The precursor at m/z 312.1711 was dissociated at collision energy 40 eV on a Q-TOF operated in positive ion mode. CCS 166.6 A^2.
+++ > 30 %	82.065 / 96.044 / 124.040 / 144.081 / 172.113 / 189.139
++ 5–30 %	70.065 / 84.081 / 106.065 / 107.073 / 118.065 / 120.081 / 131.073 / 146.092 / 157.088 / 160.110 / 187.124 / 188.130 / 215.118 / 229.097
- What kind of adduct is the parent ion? [M+H]+
- Which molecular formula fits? C18H21N3O2
- Give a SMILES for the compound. Cc1cc(CC(=O)N2CC3CCCN3Cc3ccccc32)no1
- Name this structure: 1-{3,9-diazatricyclo[8.4.0.0,3,7]tetradeca-1(14),10,12-trien-9-yl}-2-(5-methyl-1,2-oxazol-3-yl)ethan-1-one
